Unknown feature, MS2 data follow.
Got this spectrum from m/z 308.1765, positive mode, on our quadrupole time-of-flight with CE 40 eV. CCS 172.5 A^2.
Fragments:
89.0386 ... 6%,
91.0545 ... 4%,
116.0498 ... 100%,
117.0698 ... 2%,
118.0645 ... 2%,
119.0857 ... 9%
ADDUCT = [M+H]+
FORMULA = C19H21N3O
GROUPS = nitrile, urea, benzene ring
SMILES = Cc1cccc(CCNC(=O)N(C)Cc2cccc(C#N)c2)c1
